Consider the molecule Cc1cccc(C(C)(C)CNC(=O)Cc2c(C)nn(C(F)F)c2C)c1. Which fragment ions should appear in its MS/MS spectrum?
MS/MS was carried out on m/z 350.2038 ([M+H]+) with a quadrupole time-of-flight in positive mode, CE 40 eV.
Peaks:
strong (>30%): 105.070 159.073 [C7H9F2N2+]
medium (5-30%): 109.076 [C6H9N2+] 119.086 [C9H11+] 137.072 [C7H9N2O+] 147.117 [C11H15+] 184.089 [C8H11FN3O+] 187.068 [C8H9F2N2O+]
Ion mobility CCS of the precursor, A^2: 181.7
